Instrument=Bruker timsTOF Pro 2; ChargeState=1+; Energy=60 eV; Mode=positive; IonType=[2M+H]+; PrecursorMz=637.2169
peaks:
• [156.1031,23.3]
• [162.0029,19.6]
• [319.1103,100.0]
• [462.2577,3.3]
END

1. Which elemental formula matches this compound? C16H18N2O3S
2. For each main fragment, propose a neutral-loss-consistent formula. 156.1031 C8H14NO2+
3. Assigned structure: O=C(O)CCC1CCCCN1C(=O)c1cnc2ccsc2c1
